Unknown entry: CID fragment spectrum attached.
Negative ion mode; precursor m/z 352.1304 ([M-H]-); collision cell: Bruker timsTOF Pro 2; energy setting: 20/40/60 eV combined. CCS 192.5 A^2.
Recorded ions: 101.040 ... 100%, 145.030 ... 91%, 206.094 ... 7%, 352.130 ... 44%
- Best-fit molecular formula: C19H19N3O4
- What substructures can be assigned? amide; benzene ring; pyrazole
- Elucidated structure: Cc1nn(C)cc1C1OCCC1NC(=O)c1cc2ccccc2c(=O)o1
